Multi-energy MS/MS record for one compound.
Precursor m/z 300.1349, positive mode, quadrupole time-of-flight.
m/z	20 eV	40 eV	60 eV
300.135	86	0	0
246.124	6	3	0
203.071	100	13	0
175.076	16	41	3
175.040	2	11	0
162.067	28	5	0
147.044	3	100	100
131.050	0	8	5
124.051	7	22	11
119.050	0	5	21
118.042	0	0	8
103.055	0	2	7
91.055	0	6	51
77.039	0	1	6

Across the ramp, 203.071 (C12H11O3+) is the base peak at the low end and 147.044 (C9H7O2+) at the high end.
PRECURSOR_TYPE: [M+H]+. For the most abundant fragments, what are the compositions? 203.071 C12H11O3+; 175.076 C11H11O2+; 175.040 C10H7O3+; 162.067 C8H8N3O+; 147.044 C9H7O2+; 124.051 C5H6N3O+; 119.050 C8H7O+; 91.055 C7H7+. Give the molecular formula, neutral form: C16H17N3O3. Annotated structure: CCOc1ccc2c(c1)C=C(C(=O)Nc1cnn(C)c1)CO2. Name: 6-ethoxy-N-(1-methyl-1H-pyrazol-4-yl)-2H-chromene-3-carboxamide.
